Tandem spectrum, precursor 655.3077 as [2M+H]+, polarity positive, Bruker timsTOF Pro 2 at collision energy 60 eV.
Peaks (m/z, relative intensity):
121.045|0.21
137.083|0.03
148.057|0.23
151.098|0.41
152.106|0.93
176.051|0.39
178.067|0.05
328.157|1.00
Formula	C17H18FN5O
Fragments	328.157 C17H19FN5O+; 176.051 C10H7FNO+; 151.098 C7H11N4+
Smiles	CCc1nnc2n1CCN(Cc1coc(-c3ccc(F)cc3)n1)C2
